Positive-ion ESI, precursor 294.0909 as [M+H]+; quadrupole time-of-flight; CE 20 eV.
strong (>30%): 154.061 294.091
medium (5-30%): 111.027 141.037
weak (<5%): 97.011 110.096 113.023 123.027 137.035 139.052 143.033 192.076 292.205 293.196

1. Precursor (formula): C13H16N3O3S+
2. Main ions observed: 154.061 C6H8N3O2+, 141.037 C7H9OS+, 123.027 C7H7S+, 111.027 C6H7S+, 97.011 C5H5S+
3. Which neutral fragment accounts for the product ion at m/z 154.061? C7H8OS
4. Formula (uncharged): C13H15N3O3S
5. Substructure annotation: amide; alcohol; thiophene
6. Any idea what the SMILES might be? C(CCO)(NC(=O)c1ccc(=O)n(C)n1)c1cccs1
7. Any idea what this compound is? N-[3-hydroxy-1-(thiophen-2-yl)propyl]-1-methyl-6-oxo-1,6-dihydropyridazine-3-carboxamide
